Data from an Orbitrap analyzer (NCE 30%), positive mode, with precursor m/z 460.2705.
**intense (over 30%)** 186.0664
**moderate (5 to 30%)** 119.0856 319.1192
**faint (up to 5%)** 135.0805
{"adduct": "[M+H]+", "candidate_formulas": "C27H33N5O2 (-0.4 ppm), C18H35FN9O2P (-0.7 ppm), C19H43ClN3O5P (+0.7 ppm), C21H38ClN5O4 (+4.3 ppm); 48 CHNOPSFCl formulas within 5 ppm", "formula": "C27H33N5O2", "smiles": "n1cc(C(=O)NCc2ccc(C(=O)NCCCC3CCCCC3)cc2)c(N)n1-c1ccccc1"}
